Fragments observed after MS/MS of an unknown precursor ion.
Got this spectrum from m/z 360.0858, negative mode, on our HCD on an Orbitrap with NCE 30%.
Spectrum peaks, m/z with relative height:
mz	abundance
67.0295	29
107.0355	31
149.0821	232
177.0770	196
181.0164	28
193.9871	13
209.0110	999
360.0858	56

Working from [M-H]-: M = 360.0858 + 1.0073 = 361.0931 Da.
Even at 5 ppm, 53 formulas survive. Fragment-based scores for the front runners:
C11H17Cl2N9O -0.7 ppm, 100%
C14H12FN7O4 -1.1 ppm, 100%
C16H16ClN5O3 -3.0 ppm, 100%
While C16H16ClN5O3 and C11H17Cl2N9O explain an equal share of the peaks, the assignment goes to C16H16ClN5O3 (-3.0 ppm, RDBE 11).
Candidate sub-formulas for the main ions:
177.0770 C8H9N4O-, loss of C8H6ClNO2
149.0821 C7H9N4-, loss of C9H6ClNO3
107.0355 C4H3N4-, loss of C12H12ClNO3
Cleaved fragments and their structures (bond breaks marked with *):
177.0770 *c1nnc(-c2ccnn2C(C)C)o1
Identified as c1cc(OC)c(C(=O)Nc2nnc(-c3ccnn3C(C)C)o2)cc1Cl (molecular formula C16H16ClN5O3).
